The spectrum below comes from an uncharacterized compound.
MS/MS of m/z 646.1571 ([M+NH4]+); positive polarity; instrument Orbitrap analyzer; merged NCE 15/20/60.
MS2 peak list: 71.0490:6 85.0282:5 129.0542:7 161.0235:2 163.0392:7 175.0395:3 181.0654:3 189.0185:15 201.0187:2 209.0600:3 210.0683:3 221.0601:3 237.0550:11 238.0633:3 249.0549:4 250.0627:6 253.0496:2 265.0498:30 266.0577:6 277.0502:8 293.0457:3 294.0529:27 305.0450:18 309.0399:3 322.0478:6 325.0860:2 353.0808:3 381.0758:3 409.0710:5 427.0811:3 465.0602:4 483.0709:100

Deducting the [M+NH4]+ adduct from the precursor gives 646.1571 - 18.0338 = 628.1233 Da.
Got 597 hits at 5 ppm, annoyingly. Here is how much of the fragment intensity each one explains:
C30H31Cl2N4O3PS +0.2 ppm, 100%
C25H22FN8O9P +0.2 ppm, 100%
C30H16F4N8O4 +0.3 ppm, 98%
C34H20N4O9 +0.4 ppm, 98%
C33H24O13 +2.5 ppm, 98%
Coverage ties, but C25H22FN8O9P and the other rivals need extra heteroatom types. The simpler C33H24O13 is right (+2.5 ppm; RDBE 22).
Annotated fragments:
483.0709 C27H15O9+, loss of C6H13NO4
305.0450 C18H9O5+, loss of C15H19NO8
277.0502 C17H9O4+, loss of C16H19NO9
189.0185 C10H5O4+, loss of C23H23NO9
129.0542 C6H9O3+, loss of C27H19NO10
Which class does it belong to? Phenylpropanoids and polyketides > Coumarins and derivatives > Coumarin glycosides
Answer: Edgeworoside A; C33H24O13; CC1OC(Oc2ccc3ccc(=O)oc3c2-c2c(O)ccc3cc(Oc4ccc5ccc(=O)oc5c4)c(=O)oc23)C(O)C(O)C1O
